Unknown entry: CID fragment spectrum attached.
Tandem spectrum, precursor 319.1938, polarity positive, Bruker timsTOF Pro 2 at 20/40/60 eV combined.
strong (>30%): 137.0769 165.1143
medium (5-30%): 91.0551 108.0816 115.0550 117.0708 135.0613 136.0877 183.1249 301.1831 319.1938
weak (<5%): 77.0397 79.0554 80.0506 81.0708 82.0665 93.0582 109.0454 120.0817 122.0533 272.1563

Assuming [M+H]+, subtracting the adduct gives 319.1938 - 1.0073 = 318.1865 Da for the neutral.
10 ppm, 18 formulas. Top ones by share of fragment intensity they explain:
C14H24F2N4O2 -0.7 ppm, 76%
C17H23FN4O +2.9 ppm, 99%
C14H27FN4OS -7.7 ppm, 76%
C10H20F2N10 +7.8 ppm, 76%
C17H23FN4O explains m/z 183.1249 as C8H15N4O+, a fragment for which C10H20F2N10 has no subformula.
In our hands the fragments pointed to C17H23FN4O: +2.9 ppm, RDBE 8.
Formulas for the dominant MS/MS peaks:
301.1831 C17H22FN4+, loss of water (H2O)
183.1249 C8H15N4O+, loss of C9H9F
137.0769 C9H10F+, loss of C8H14N4O
135.0613 C9H8F+, loss of C8H16N4O
109.0454 C7H6F+, loss of C10H18N4O; fluorobenzyl
Give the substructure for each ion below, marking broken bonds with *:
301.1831 *C1(Cc2cn(C(C)c3ccc(F)cc3C)nn2)CCNCC1
183.1249 *n1cc(CC2(O)CCNCC2)nn1
137.0769 *C(C)c1ccc(F)cc1C
135.0613 *C(C)c1ccc(F)cc1C
Candidate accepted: Cc1cc(F)ccc1C(C)n1cc(CC2(O)CCNCC2)nn1, C17H23FN4O.
